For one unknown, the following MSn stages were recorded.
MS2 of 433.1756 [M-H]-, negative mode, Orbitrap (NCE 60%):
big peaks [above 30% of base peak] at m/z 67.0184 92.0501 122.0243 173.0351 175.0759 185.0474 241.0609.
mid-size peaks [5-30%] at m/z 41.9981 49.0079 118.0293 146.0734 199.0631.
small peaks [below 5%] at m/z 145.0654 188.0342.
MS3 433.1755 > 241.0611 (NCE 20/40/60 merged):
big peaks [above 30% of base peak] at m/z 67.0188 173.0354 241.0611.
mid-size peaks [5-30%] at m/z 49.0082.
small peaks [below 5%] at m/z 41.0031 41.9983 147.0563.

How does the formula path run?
C25H25N2O5- -(C12H16O2)-> C13H9N2O3-
Formula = C25H26N2O5
Smiles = COc1ccc(C2(CNC(=O)c3ccc(NC(=O)c4ccco4)cc3)CCOCC2)cc1
Name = JW 55
